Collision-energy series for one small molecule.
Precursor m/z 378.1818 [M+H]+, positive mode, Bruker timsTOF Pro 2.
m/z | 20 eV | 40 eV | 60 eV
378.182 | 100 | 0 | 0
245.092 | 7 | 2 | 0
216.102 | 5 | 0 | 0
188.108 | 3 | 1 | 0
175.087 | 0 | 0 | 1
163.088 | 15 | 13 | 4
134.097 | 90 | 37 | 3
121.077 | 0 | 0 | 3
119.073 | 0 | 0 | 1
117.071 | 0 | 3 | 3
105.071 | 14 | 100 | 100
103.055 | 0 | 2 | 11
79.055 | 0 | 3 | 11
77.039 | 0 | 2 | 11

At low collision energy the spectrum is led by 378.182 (C22H24N3O3+); at high energy, 105.071 (C8H9+) takes over.
Fragment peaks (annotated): 163.088 C9H11N2O+, 134.097 C9H12N+, 105.071 C8H9+, 103.055 C8H7+, 79.055 C6H7+, 77.039 C6H5+. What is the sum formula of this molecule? C22H23N3O3. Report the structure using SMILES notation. O=C1CCc2cc(NC(=O)C3CC(=O)N(CCc4ccccc4)C3)ccc2N1.
